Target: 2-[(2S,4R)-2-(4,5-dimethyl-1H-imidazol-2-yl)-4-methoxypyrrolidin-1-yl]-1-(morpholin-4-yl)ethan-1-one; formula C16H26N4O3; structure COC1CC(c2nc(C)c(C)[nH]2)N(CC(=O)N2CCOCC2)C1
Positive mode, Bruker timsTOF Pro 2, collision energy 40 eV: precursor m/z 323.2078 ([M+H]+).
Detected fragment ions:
<peaks>
80.050  56 (C5H6N+)
86.061  7 (C4H8NO+)
97.077  46 (C5H9N2+)
100.077  11 (C5H10NO+)
109.077  5 (C6H9N2+)
112.077  4 (C6H10NO+)
114.092  5 (C6H12NO+)
123.092  4 (C7H11N2+)
135.092  7 (C8H11N2+)
140.072  4 (C7H10NO2+)
147.092  41 (C9H11N2+)
149.108  9 (C9H13N2+)
176.119  8 (C10H14N3+)
195.114  100 (C10H15N2O2+)
208.145  3 (C11H18N3O+)
227.140  42 (C11H19N2O3+)
</peaks>
CCS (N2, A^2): 179.5
